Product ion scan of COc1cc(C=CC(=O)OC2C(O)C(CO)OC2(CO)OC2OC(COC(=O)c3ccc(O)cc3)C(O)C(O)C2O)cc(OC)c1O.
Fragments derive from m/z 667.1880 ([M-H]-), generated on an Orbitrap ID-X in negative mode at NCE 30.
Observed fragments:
strong (>30%): 205.0508
medium (5-30%): 137.0247 461.1304 191.0352
weak (<5%): 239.0564 223.0614 190.0275 367.1035
